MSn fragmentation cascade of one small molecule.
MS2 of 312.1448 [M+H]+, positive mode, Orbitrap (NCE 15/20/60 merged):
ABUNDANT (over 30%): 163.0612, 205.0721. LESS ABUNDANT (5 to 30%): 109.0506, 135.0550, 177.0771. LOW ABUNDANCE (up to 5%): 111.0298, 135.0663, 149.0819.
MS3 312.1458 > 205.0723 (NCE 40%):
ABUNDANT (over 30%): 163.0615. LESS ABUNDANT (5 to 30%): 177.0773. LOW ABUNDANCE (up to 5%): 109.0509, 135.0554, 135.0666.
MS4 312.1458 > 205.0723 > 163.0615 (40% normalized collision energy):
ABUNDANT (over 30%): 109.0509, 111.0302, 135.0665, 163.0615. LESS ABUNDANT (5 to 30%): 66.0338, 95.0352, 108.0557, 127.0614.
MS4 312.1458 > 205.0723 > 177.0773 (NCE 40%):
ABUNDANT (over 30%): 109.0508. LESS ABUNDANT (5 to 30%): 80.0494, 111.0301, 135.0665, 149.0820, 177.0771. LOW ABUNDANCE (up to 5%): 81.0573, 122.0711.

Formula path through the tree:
C16H18N5O2+ -(C7H9N)-> C9H9N4O2+ -(C2H2O)-> C7H7N4O+
C16H18N5O2+ -(C7H9N)-> C9H9N4O2+ -(CO)-> C8H9N4O+
{"formula": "C16H17N5O2", "smiles": "c1(NC(=O)CCc2c(C)nc3nc[nH]n3c2=O)ccc(C)cc1"}
